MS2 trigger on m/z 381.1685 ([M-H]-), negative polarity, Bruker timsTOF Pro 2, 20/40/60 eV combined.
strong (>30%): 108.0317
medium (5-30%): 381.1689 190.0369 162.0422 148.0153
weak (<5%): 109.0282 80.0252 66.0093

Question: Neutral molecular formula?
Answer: C19H22N6O3
Question: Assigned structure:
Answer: COc1cccc(C2CCN(C(=O)CCc3nc(-c4nnc[nH]4)no3)CC2)c1
